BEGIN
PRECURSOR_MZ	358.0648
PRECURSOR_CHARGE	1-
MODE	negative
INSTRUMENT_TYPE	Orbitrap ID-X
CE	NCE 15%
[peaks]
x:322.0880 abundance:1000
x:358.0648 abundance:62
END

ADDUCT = [M+Cl]-
FORMULA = C15H13N7S
SMILES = c1ccc(-c2csc(CCNc3ccc4nnnn4n3)n2)cc1
NAME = N-[2-(4-phenyl-1,3-thiazol-2-yl)ethyl]tetraazolo[1,5-b]pyridazin-6-amine
